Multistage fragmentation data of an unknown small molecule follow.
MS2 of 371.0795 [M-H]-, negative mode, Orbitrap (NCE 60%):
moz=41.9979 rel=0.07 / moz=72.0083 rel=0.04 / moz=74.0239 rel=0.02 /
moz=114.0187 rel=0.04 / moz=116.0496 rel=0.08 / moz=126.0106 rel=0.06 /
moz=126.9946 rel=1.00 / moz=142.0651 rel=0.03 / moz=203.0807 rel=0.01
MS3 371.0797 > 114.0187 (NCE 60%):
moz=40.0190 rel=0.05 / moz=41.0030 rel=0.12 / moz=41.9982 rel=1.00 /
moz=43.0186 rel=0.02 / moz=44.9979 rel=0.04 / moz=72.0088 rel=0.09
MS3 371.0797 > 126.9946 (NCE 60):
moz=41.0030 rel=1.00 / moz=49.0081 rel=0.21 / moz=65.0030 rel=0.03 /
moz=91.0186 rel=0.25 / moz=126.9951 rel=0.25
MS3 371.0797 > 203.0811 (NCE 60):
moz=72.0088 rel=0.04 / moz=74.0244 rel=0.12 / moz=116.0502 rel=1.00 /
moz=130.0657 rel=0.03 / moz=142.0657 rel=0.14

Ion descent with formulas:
C19H16ClN2O4- -(C15H12ClNO)-> C4H4NO3-
C19H16ClN2O4- -(C8H5ClO2)-> C11H11N2O2-
{"formula": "C19H17ClN2O4", "class": "Organic acids and derivatives > Carboxylic acids and derivatives > Amino acids, peptides, and analogues", "smiles": "O=C(COc1ccc(Cl)cc1)NC(Cc1c[nH]c2ccccc12)C(=O)O"}
